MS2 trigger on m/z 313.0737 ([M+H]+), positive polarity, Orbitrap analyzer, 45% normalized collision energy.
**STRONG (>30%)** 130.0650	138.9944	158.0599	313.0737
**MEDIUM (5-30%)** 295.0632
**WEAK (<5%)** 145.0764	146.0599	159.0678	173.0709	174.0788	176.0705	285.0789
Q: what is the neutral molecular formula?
C17H13ClN2O2
Candidate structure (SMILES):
c1nc(-c2ccco2)ccc1CNC(=O)c1ccccc1Cl
